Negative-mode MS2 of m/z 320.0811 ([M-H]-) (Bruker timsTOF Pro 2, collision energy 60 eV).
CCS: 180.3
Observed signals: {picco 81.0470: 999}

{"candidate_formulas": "C15H16ClN3O3 (+1.1 ppm), C13H13ClFN7 (-6.6 ppm), C15H16ClF4N (-7.4 ppm); 66 CHNOPSFCl formulas within 10 ppm", "formula": "C15H16ClN3O3", "precursor_ion": "C15H15ClN3O3-", "groups": "ester; amide; methoxy; benzene ring; pyrazole; aryl chloride", "smiles": "CCn1nc(C)cc1C(=O)Nc1cc(Cl)cc(C(=O)OC)c1"}
